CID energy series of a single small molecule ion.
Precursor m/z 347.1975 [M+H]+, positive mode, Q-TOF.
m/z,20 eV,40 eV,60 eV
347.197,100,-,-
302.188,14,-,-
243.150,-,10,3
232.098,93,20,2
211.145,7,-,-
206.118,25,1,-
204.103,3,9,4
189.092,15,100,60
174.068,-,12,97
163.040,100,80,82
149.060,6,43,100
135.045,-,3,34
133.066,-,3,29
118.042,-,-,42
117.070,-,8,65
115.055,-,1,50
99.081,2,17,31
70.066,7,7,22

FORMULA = C19H26N2O4
SMILES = O=C(NCC1CCOCC1)N1CCCC1c1cccc2c1OCCO2
NAME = 2-(2,3-dihydro-1,4-benzodioxin-5-yl)-N-[(oxan-4-yl)methyl]pyrrolidine-1-carboxamide
